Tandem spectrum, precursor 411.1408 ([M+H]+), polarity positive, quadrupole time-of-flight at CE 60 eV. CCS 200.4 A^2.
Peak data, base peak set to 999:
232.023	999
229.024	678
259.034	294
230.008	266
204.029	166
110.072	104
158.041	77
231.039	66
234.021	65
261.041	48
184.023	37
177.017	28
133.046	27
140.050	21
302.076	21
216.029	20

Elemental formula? C20H19FN6OS. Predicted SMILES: CN(Cc1nc2cc(-c3ccc(F)cc3)sc2c(=O)[nH]1)Cc1nnc2n1CCC2.
